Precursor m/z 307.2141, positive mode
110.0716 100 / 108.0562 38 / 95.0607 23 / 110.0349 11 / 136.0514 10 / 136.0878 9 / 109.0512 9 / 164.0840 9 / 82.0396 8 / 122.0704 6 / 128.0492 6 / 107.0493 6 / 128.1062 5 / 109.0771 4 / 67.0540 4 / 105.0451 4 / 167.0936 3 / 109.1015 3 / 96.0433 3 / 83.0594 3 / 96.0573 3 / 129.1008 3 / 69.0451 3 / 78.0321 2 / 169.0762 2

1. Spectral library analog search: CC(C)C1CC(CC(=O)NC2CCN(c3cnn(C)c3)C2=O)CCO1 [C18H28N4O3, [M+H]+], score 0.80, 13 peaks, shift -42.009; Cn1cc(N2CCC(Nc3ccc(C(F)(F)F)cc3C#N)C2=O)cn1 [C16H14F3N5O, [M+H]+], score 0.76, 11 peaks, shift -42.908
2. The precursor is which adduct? [M+H]+
3. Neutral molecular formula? C16H26N4O2
4. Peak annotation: 164.0840 C8H10N3O+; 136.0878 C7H10N3+; 136.0514 C6H6N3O+; 110.0716 C5H8N3+; 110.0349 C4H4N3O+; 108.0562 C5H6N3+; 95.0607 C5H7N2+; 82.0396 C3H4N3+
5. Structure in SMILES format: C1(=O)C(NC(C)CC2CCOCC2)CCN1c1cnn(C)c1
6. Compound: 1-(1-methyl-1H-pyrazol-4-yl)-3-{[1-(oxan-4-yl)propan-2-yl]amino}pyrrolidin-2-one
7. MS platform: Bruker timsTOF Pro 2
8. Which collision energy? 60 eV
9. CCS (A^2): 179.1
